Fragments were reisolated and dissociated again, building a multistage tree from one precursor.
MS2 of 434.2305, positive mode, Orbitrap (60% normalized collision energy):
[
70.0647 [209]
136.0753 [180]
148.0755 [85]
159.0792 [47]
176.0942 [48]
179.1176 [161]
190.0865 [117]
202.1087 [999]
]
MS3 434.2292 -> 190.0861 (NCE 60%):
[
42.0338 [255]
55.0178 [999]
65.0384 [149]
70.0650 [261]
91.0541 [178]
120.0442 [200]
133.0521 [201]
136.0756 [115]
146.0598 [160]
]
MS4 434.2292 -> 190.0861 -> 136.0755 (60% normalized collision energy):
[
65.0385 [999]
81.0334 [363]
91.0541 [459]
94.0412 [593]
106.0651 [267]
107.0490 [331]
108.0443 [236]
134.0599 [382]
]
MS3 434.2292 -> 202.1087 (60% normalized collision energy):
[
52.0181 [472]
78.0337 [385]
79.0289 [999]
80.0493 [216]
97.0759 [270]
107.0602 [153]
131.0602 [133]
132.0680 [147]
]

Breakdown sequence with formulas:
C23H28N7O2+ -(C12H16N6)-> C11H12NO2+ -(C3H2O)-> C8H10NO+
C23H28N7O2+ -(C13H16N2O2)-> C10H12N5+
Which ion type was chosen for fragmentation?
[M+H]+
Which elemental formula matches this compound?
C23H27N7O2
Identify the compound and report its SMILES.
Cc1cc(C)n(-c2cc(N3CC(C(=O)N4CCN(c5ccc(O)cc5)CC4)C3)ncn2)n1
